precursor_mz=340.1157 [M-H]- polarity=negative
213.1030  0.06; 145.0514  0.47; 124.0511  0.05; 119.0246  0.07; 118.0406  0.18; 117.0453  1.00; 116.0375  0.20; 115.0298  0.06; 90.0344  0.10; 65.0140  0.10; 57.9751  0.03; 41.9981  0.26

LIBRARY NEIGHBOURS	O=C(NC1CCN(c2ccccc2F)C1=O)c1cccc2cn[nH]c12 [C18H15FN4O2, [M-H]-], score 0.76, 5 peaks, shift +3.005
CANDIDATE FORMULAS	C7H16F5N7O3 (-1.5 ppm), C15H15N7O3 (-1.9 ppm), C14H19N3O7 (+2.0 ppm), C12H21F2N3O4S (+2.6 ppm), C15H18ClF2N5 (+3.2 ppm); 31 CHNOPSFCl formulas within 5 ppm
FORMULA	C15H15N7O3
FRAGMENTS	145.0514 C7H5N4-; 118.0406 C6H4N3-; 90.0344 C6H4N-; 65.0140 C3HN2-; 41.9981 CNO-
SMILES	Cn1cc(C(=O)NCCn2cc(-c3ccc(C(=O)O)cn3)nn2)cn1
INSTRUMENT	Orbitrap ID-X
COLLISION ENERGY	60% (normalized)
